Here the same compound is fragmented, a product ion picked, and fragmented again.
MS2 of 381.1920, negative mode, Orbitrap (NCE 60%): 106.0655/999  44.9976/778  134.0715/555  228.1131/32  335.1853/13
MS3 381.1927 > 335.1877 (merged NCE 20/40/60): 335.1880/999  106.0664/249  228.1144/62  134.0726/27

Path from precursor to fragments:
C21H25N4O3- -(CH2O2)-> C20H23N4O-
So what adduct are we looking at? [M+HCOO]-
Suggest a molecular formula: C20H24N4O
Structure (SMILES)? Cc1cccc(NC(=O)C2CCN(c3ccc(C4CC4)nn3)CC2)c1
